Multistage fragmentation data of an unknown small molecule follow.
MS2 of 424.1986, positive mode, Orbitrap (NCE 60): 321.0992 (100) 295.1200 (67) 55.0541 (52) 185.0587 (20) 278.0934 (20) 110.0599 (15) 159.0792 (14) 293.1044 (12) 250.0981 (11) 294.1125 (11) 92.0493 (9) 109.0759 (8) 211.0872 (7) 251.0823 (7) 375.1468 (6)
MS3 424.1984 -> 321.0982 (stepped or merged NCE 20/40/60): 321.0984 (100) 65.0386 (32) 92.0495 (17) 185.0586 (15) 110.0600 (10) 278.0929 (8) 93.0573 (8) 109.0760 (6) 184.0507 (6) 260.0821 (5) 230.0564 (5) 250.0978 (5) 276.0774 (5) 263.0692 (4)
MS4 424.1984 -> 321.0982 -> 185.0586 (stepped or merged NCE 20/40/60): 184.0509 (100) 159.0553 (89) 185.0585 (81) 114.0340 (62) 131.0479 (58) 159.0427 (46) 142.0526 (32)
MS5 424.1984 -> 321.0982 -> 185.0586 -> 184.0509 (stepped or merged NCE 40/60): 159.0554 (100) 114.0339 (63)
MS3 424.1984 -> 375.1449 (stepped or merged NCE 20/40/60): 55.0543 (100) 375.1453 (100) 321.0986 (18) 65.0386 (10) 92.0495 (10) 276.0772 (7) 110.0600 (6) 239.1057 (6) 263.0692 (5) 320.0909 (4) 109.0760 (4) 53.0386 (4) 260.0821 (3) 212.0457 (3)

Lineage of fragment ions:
C22H26N5O4+ -(C5H13NO)-> C17H13N4O3+
C22H26N5O4+ -(CH7NO)-> C21H19N4O3+
1. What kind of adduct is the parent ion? [M+H]+
2. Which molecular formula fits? C22H25N5O4
3. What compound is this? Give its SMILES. CNC(=O)Nc1cc(Oc2cncc(C)c2)c(-c2ccc(OCC(C)(C)O)nc2)cn1
